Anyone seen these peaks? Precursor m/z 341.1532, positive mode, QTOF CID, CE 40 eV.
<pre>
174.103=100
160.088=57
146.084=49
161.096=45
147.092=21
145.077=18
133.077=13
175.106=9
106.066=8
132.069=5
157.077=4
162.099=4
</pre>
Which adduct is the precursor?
[M+H]+
Possible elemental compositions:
C17H17FN6O (+3.3 ppm), C9H21FN8O3S (+5.3 ppm), C15H27Cl2FN2O (-7.4 ppm), C13H26Cl2N4O2 (+7.8 ppm); 58 CHNOPSFCl formulas within 10 ppm
Proposed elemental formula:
C17H17FN6O
Unsaturation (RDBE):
12
Identify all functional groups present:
amide; aniline nitrogen; benzene ring; aryl fluoride
What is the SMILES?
N(CC(=O)Nc1cccc(F)c1)c1ccc(C)c(-n2nnnc2C)c1
